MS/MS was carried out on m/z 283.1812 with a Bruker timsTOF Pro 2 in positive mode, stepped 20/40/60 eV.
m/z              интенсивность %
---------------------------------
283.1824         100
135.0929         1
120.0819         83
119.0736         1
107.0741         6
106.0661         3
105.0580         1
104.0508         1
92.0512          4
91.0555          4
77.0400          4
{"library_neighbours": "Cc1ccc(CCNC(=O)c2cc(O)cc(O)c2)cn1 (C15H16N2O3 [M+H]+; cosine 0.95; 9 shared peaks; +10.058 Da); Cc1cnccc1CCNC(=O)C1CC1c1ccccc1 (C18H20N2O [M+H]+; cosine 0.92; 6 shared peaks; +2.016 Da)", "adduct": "[M+H]+", "formula": "C18H22N2O", "diagnostic_ions": "91.0555 = benzyl/tropylium, 77.0400 = phenyl", "groups": "amide; benzene ring; pyridine", "smiles": "CCC(C(=O)NCCc1ccc(C)nc1)c1ccccc1"}
